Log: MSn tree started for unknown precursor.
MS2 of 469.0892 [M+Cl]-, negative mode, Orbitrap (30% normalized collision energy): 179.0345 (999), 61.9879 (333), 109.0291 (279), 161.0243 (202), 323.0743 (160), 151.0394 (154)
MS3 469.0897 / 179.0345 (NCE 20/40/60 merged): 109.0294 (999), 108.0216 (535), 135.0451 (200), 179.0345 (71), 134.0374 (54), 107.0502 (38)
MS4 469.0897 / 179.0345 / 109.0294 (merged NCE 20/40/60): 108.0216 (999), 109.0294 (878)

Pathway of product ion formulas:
C21H22ClO10-, minus C12H15ClO6 gives C9H7O4-, minus C3H2O2 gives C6H5O2-
Question: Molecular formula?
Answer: C21H22O10
Question: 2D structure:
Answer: O=C1C=CC(O)(C=CC(=O)OCC2OC(Oc3ccc(O)cc3)C(O)C(O)C2O)C=C1
Question: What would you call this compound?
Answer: Robustaside D
Question: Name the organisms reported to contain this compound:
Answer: Grevillea robusta
